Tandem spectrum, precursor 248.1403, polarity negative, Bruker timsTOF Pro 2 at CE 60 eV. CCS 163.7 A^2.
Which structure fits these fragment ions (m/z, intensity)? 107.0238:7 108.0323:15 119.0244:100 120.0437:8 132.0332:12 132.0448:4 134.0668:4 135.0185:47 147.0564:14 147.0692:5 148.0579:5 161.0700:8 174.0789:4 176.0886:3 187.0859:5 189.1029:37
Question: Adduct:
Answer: [M-H]-
Question: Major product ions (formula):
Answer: 189.1029 C11H13N2O-, 135.0185 C6H3N2O2-, 119.0244 C6H3N2O-
Question: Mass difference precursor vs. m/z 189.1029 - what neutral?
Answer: C2H5NO
Question: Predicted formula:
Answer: C13H19N3O2
Question: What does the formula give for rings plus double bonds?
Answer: 6
Question: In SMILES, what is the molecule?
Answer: COc1ccc(NC(=O)N2CCCC(C)C2)cn1
